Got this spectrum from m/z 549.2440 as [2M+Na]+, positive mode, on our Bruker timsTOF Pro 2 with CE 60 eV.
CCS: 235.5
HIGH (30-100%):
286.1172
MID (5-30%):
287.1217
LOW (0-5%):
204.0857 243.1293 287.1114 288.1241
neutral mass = 263.1270
formula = C13H17N3O3
fragments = 286.1172 C13H17N3NaO3+
